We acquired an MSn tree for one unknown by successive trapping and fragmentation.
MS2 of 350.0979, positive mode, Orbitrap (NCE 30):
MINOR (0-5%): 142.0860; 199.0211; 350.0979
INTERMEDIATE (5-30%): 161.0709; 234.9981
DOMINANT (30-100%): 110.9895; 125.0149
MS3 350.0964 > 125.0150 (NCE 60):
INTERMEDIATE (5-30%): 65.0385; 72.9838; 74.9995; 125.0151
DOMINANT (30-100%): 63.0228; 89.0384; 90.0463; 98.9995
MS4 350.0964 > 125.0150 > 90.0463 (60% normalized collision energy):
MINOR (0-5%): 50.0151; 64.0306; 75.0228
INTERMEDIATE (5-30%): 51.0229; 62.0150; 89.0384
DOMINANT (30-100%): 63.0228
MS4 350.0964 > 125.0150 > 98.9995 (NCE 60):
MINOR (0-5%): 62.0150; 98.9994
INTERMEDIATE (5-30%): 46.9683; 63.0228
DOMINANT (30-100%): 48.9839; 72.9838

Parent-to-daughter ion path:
C18H21ClNO2S+ -(C11H15NO2S)-> C7H6Cl+ -(Cl)-> C7H6+
C18H21ClNO2S+ -(C11H15NO2S)-> C7H6Cl+ -(C2H2)-> C5H4Cl+
- Precursor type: [M+H]+
- Neutral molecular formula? C18H20ClNO2S
- What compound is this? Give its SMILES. O=C(c1ccsc1)N1CCC(COCc2ccc(Cl)cc2)CC1
